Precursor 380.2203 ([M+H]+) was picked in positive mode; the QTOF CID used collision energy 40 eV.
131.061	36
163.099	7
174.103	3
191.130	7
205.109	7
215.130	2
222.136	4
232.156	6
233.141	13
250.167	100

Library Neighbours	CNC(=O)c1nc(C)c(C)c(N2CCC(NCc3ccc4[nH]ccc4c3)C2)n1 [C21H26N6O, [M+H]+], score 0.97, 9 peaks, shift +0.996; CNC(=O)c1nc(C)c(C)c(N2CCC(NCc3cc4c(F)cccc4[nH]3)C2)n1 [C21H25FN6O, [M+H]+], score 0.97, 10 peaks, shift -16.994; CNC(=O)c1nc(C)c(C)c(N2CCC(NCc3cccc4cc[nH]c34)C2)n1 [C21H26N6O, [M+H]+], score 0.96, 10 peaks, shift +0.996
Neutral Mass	379.2121
Formula	C20H25N7O
Smiles	CNC(=O)c1nc(C)c(C)c(N2CCC(NCc3cccc4cn[nH]c34)C2)n1
